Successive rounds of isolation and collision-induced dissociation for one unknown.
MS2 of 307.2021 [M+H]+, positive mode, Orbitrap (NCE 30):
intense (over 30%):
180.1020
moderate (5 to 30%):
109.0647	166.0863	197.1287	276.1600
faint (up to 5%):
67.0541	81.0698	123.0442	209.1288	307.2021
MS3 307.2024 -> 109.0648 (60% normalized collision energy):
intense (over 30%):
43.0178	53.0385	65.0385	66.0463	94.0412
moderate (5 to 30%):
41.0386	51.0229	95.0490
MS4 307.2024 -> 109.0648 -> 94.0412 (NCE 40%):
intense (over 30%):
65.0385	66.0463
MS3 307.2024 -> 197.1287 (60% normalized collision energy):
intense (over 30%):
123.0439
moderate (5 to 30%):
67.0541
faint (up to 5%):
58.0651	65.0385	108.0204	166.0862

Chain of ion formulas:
C17H27N2O3+ -(C10H18N2O2)-> C7H9O+ -(CH3)-> C6H6O+
C17H27N2O3+ -(C7H10O)-> C10H17N2O2+
{"formula": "C17H26N2O3", "smiles": "CCc1ccc(C(=O)N2CCN(C)C3(CCOCC3)CC2)o1"}
